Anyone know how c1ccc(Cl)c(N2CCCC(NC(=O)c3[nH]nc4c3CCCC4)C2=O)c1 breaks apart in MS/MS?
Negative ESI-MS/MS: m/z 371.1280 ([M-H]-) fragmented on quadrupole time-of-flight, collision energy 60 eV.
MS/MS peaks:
m/z  intensità
82.029  7.3
90.035  32.5
119.063  25.3
120.059  7.4
121.077  37.5
126.013  56.0
146.073  100.0
203.069  16.1
